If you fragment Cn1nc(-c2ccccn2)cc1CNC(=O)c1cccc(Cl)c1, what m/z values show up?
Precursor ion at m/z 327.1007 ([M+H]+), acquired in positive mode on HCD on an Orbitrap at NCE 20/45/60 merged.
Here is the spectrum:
68.049 3
105.044 4
117.057 4 C8H7N+
129.057 13
130.065 54
138.994 8 C7H4ClO+
160.087 15 C9H10N3+
172.087 89 C10H10N3+
327.100 100 C17H16ClN4O+
